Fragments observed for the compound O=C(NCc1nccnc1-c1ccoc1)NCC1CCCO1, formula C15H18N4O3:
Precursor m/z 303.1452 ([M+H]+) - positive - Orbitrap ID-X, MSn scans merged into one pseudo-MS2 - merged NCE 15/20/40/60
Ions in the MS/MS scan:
[51.0229, 6]
[78.0337, 8]
[85.0645, 11]
[95.0490, 17]
[102.0910, 48]
[104.0493, 23]
[105.0446, 18]
[131.0602, 92]
[159.0551, 96]
[176.0817, 100]
[202.0609, 42]
[303.1450, 17]
